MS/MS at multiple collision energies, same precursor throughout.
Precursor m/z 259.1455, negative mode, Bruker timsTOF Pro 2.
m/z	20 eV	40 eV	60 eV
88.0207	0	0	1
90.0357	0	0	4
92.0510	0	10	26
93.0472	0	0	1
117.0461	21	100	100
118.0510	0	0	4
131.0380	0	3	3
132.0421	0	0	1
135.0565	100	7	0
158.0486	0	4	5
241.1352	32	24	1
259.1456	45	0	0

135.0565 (C7H7N2O-) is most intense at low collision energy but is overtaken by 117.0461 (C7H5N2-) at high collision energy.
adduct	[M-H]-
fragments	241.1352 C15H17N2O-, 135.0565 C7H7N2O-, 117.0461 C7H5N2-, 92.0510 C6H6N-
formula	C15H20N2O2
name	2-(3-cyclopentylpropanamido)benzamide
smiles	C1CCCC1CCC(=O)Nc1ccccc1C(N)=O
